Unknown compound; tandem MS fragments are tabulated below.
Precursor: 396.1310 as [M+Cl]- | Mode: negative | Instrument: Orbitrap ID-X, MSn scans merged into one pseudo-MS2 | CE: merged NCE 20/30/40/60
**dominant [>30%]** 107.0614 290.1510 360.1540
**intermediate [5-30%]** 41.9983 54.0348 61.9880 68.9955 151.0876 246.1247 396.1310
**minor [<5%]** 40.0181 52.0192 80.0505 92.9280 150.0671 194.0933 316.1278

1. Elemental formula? C16H22F3N3O3
2. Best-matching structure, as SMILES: C1(O)(C(F)(F)F)CCC(NC(=O)c2n[nH]c3c2CC(C)OC3C)CC1
